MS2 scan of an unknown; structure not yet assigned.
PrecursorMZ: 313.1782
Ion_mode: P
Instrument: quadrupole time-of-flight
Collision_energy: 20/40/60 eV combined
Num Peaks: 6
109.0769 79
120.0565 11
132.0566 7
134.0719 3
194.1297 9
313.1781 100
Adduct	[M+H]+
Neutral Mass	312.1699
Precursor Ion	C16H21N6O+
Formula	C16H20N6O
Rdbe	10
Groups	tertiary amine; morpholine; imidazole; pyrazole
Smiles	Cc1n[nH]c(C)c1C1COCCN1Cc1cnc2cnccn12
